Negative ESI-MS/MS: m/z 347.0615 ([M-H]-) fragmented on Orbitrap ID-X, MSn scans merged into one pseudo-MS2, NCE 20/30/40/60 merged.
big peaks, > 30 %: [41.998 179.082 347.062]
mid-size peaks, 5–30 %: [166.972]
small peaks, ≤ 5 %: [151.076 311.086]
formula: C17H17ClN2O2S
smiles: CC1(C)CC(=O)CC(=NNC(=O)c2sc3ccccc3c2Cl)C1
name: 3-Chloro-N'-[(1Z)-3,3-dimethyl-5-oxocyclohexylidene]-1-benzothiophene-2-carbohydrazide
